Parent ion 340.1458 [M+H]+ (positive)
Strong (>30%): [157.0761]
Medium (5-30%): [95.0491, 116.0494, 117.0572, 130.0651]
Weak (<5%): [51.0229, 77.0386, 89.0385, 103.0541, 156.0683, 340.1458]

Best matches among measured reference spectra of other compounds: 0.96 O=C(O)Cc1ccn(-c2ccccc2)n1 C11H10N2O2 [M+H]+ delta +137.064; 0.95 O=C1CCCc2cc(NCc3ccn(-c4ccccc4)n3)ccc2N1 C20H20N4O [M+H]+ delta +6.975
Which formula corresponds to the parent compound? C19H18FN3O2
Formula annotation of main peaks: 157.0761 C10H9N2+; 130.0651 C9H8N+; 117.0572 C8H7N+; 116.0494 C8H6N+; 77.0386 C6H5+
Substructures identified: amide, methoxy, benzene ring, pyrazole, aryl fluoride
Resolved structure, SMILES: COc1cccc(C(=O)N(C)Cc2ccn(-c3ccccc3)n2)c1F
Instrument: Orbitrap ID-X, MSn scans merged into one pseudo-MS2
Collision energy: stepped or merged NCE 15/20/40/60
